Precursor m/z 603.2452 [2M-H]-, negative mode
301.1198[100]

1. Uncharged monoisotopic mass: 302.1267
2. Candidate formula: C16H18N2O4
3. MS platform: Bruker timsTOF Pro 2
4. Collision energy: 20 eV
5. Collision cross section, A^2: 231.6
